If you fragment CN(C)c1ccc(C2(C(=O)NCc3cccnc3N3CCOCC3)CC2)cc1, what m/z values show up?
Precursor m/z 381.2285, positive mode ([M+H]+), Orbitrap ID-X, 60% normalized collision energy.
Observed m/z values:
**over 30%** 121.0758 [C7H9N2+], 145.0884 [C10H11N+], 149.0708 [C8H9N2O+], 149.1071 [C9H13N2+], 160.1119 [C11H14N+], 165.1021 [C9H13N2O+], 177.1022 [C10H13N2O+]
**5 to 30%** 68.0492 [C4H6N+], 110.0598, 118.0649 [C8H8N+], 131.0727 [C9H9N+], 132.0805 [C9H10N+], 133.0758 [C8H9N2+], 134.0836 [C8H10N2+], 144.0806 [C10H10N+], 147.0915 [C9H11N2+]
